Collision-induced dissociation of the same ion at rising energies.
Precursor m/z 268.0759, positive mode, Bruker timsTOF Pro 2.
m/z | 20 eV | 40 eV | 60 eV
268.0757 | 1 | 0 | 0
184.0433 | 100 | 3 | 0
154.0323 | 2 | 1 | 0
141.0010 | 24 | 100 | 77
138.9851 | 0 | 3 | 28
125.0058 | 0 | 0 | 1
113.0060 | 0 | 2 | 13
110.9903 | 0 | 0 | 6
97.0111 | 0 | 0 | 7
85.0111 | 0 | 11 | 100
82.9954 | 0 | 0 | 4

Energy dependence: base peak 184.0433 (C8H10NO2S+) at low CE -> 85.0111 (C4H5S+) at high CE.
Question: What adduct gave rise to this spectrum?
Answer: [M+H]+
Question: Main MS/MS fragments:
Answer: 184.0433 C8H10NO2S+; 141.0010 C6H5O2S+; 138.9851 C6H3O2S+; 113.0060 C5H5OS+; 85.0111 C4H5S+
Question: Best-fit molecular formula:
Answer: C11H13N3O3S
Question: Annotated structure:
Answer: Cc1noc(CN(C)Cc2ccsc2C(=O)O)n1
